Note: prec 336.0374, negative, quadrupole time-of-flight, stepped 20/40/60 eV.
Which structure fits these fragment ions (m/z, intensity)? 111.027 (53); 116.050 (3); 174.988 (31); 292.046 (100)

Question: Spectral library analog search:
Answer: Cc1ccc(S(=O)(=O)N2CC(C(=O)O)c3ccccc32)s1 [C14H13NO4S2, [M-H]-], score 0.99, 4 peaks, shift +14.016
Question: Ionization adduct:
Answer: [M-H]-
Question: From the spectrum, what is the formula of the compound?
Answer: C15H15NO4S2
Question: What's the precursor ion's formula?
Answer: C15H14NO4S2-
Question: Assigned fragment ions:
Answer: 292.046 C14H14NO2S2-, 174.988 C6H7O2S2-, 116.050 C8H6N-, 111.027 C6H7S-
Question: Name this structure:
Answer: 1-[(5-ethylthiophen-2-yl)sulfonyl]-2,3-dihydro-1H-indole-3-carboxylic acid
Question: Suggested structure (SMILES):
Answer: CCc1ccc(S(=O)(=O)N2CC(C(=O)O)c3ccccc32)s1
